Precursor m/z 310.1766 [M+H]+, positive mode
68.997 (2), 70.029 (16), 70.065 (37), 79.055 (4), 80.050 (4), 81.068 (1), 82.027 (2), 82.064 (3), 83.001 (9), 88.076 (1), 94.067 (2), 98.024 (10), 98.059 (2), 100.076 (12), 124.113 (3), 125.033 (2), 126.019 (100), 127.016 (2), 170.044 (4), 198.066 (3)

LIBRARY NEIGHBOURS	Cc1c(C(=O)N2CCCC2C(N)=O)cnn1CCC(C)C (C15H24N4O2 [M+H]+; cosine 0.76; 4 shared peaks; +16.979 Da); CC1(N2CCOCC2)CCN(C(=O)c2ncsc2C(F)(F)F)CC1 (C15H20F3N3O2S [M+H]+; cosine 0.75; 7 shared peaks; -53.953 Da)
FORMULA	C15H23N3O4
PRECURSOR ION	C15H24N3O4+
GROUPS	amide; methoxy; tertiary amine; morpholine
SMILES	COc1cc(C(=O)N2CCOC(CN(C)CC3CC3)C2)on1
INSTRUMENT	Bruker timsTOF Pro 2
COLLISION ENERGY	60 eV
CCS	170.3
